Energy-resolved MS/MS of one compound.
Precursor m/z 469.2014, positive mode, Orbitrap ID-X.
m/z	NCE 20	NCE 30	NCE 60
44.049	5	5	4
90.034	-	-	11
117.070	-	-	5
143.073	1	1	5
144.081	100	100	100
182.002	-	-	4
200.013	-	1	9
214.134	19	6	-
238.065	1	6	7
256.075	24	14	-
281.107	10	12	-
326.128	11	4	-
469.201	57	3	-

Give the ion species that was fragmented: [M+H]+
Determine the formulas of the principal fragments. 326.128 C13H20N5O3S+, 281.107 C12H17N4O2S+, 214.134 C13H16N3+, 144.081 C10H10N+
Formula: C23H28N6O3S
Suggested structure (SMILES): CCC(C)n1nnc2cc(S(=O)(=O)N(C)CC(=O)NCCc3c[nH]c4ccccc34)ccc21
